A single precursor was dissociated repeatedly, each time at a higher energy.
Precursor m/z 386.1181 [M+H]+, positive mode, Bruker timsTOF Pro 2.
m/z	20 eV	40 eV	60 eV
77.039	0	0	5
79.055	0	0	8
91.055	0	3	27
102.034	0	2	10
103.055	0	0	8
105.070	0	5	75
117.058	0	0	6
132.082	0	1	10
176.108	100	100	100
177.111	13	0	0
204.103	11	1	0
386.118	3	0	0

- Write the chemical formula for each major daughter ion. 204.103 C12H14NO2+, 176.108 C11H14NO+, 91.055 C7H7+
- Candidate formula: C19H19N3O4S
- Molecular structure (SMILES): N#Cc1cccc(S(=O)(=O)NC(C(=O)N2CCOCC2)c2ccccc2)c1
